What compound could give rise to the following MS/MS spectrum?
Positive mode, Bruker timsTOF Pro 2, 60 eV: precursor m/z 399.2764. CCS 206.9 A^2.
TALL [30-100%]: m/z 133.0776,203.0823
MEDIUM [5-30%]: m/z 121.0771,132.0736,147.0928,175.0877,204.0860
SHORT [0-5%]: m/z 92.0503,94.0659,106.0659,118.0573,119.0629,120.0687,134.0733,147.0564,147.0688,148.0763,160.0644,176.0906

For [M+H]+ the neutral molecule weighs 399.2764 - 1.0073 = 398.2691.
Elemental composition C23H34N4O2 (+2.4 ppm, RDBE 9), picked from 39 formulas within 10 ppm.
Diagnostic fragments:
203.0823 C11H11N2O2+, loss of C12H24N2
175.0877 C10H11N2O+, loss of C13H24N2O
147.0928 C9H11N2+, loss of C14H24N2O2
133.0776 C8H9N2+, loss of C15H26N2O2
121.0771 C7H9N2+, loss of C16H26N2O2
The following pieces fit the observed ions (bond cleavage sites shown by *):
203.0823 *C(=O)c1ccc2c(c1)NC(=O)CCN2C
175.0877 *c1ccc2c(c1)NC(=O)CCN2C
Name: 8-[4-(cyclohexylmethyl)-1,4-diazepane-1-carbonyl]-5-methyl-2,3,4,5-tetrahydro-1H-1,5-benzodiazepin-2-one; Formula: C23H34N4O2; SMILES: CN1CCC(=O)Nc2cc(C(=O)N3CCCN(CC4CCCCC4)CC3)ccc21
